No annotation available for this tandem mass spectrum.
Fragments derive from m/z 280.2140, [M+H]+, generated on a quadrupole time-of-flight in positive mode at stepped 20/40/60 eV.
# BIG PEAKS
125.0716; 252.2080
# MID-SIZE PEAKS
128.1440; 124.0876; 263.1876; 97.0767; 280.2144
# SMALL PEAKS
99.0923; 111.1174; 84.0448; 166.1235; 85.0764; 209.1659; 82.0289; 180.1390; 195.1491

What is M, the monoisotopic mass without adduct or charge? 279.2059
Write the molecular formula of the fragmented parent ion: C14H26N5O+
Assign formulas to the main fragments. 263.1876 C14H23N4O+, 128.1440 C8H18N+, 111.1174 C8H15+, 84.0448 C4H6NO+
Which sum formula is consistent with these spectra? C14H25N5O
Which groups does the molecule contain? amide; primary amine
State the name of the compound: 1-(3-aminopropyl)-N-(2-cyclohexylethyl)-1H-1,2,3-triazole-4-carboxamide
Predicted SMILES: NCCCn1cc(C(=O)NCCC2CCCCC2)nn1
